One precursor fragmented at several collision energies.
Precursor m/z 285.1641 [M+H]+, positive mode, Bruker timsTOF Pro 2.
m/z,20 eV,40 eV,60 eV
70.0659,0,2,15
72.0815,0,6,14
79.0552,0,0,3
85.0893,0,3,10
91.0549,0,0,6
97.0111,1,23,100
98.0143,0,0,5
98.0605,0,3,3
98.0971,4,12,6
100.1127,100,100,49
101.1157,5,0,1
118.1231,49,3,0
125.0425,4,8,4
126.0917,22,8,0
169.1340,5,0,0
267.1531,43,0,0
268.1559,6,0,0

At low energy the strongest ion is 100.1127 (C6H14N+), but at high energy 97.0111 (C5H5S+) outgrows it.
fragments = 267.1531 C14H23N2OS+; 126.0917 C7H12NO+; 118.1231 C6H16NO+; 100.1127 C6H14N+; 98.0971 C6H12N+; 97.0111 C5H5S+; 85.0893 C5H11N+; 72.0815 C4H10N+
formula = C14H24N2O2S
name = 3-ethyl-3-(2-hydroxy-2-methylpropyl)-1-[1-(thiophen-3-yl)propan-2-yl]urea
smiles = CCN(CC(C)(C)O)C(=O)NC(C)Cc1ccsc1
